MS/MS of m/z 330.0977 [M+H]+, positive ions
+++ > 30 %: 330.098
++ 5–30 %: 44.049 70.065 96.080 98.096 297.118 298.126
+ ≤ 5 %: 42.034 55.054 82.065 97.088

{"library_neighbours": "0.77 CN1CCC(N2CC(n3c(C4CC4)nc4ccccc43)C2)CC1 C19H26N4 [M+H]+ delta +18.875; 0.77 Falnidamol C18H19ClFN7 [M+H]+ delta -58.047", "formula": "C18H19NOS2", "precursor_ion": "C18H20NOS2+", "smiles": "CN1CCC(c2ccc3c(c2)CSc2sccc2C3=O)CC1", "instrument": "Orbitrap ID-X", "collision_energy": "stepped or merged NCE 20/60"}
